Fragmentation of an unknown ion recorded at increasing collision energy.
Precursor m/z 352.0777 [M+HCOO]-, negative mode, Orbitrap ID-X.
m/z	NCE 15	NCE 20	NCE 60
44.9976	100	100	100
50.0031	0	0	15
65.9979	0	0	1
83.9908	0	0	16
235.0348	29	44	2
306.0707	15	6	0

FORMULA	C14H14FN3O2S
SMILES	CCNC(=O)c1nc(C(=O)NCc2ccccc2F)cs1
